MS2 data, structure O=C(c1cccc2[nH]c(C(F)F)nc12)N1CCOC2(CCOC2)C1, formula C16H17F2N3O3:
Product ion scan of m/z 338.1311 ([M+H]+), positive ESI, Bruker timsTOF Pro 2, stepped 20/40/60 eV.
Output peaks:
STRONG [30-100%]: m/z 195.037 [C9H5F2N2O+], 338.132 [C16H18F2N3O3+]
MEDIUM [5-30%]: m/z 167.042 [C8H5F2N2+], 117.045, 175.031, 83.050 [C5H7O+]
WEAK [0-5%]: m/z 238.080 [C11H10F2N3O+], 147.036
CCS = 171.9
